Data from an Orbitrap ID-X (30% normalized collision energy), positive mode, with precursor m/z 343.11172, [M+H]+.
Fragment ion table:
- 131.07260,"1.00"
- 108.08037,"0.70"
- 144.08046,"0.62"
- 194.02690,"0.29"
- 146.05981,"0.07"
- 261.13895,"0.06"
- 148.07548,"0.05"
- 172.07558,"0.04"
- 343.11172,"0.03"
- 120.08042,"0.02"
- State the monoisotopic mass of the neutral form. 342.1038
- Parent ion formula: C18H19N2O3S+
- Interpreted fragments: 194.02690 C9H8NO2S+; 131.07260 C9H9N+; 108.08037 C7H10N+
- m/z 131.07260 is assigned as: C9H9N+
- What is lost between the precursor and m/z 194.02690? C9H11NO
- Deduce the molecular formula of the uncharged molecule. C18H18N2O3S
- Unsaturation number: 11
- Annotated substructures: amide; benzene ring; indole
- Candidate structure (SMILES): Cc1ccc(NC(=O)CS(=O)(=O)c2cn(C)c3ccccc23)cc1
